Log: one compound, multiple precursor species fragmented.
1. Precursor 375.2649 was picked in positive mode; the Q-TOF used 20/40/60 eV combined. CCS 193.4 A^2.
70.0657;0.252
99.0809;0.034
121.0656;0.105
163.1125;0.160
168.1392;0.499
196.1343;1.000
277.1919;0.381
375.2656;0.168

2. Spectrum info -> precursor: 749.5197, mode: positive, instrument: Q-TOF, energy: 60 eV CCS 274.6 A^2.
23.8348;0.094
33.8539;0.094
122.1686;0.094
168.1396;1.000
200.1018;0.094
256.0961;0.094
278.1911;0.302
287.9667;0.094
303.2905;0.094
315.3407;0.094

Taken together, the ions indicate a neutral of 374.2576 from 375.2649 as [M+H]+; 374.2562 from 749.5197 as [2M+H]+.
- What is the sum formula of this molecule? C22H34N2O3
- Assign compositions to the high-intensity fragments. from the [2M+H]+ precursor, 256.0961 C15H14NO3+, 168.1396 C10H18NO+
- Substance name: 1-(3,3-dimethylbutanoyl)-N-[2-(4-methoxyphenyl)-2-methylpropyl]pyrrolidine-2-carboxamide
- What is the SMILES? COc1ccc(C(C)(C)CNC(=O)C2CCCN2C(=O)CC(C)(C)C)cc1
